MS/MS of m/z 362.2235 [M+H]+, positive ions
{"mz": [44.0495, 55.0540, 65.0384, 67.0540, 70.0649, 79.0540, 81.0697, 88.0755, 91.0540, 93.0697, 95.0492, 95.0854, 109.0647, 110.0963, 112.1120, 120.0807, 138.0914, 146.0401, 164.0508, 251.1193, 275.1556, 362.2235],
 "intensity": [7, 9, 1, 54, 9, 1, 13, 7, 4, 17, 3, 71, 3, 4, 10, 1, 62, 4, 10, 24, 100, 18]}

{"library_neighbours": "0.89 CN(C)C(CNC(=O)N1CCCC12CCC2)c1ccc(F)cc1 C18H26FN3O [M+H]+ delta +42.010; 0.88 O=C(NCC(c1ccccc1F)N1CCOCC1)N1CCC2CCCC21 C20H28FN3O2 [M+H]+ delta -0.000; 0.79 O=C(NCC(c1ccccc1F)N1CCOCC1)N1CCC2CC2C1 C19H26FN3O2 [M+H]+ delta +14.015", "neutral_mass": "361.2166", "formula": "C20H28FN3O2", "diagnostic_ions": "70.0649 = pyrrolinium (proline/pyrrolidine immonium)", "groups": "tertiary amine, urea, benzene ring, morpholine, pyrrolidine, aryl fluoride", "smiles": "N1(C(=O)NCC(c2ccccc2F)N2CCOCC2)CCC(C2CC2)C1", "instrument": "Orbitrap ID-X", "collision_energy": "stepped or merged NCE 20/30/60"}
